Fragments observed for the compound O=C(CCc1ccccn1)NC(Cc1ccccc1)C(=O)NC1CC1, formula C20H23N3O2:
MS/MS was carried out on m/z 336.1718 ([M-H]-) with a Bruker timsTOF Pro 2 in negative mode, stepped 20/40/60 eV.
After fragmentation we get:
big peaks: 149.073 [C8H9N2O-] 186.092 [C12H12NO-]. mid-size peaks: 133.065 [C9H9O-]. small peaks: 77.038 [C6H5-] 132.044 [C8H6NO-] 168.084 [C12H10N-] 265.146.
Ion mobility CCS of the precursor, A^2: 183.4
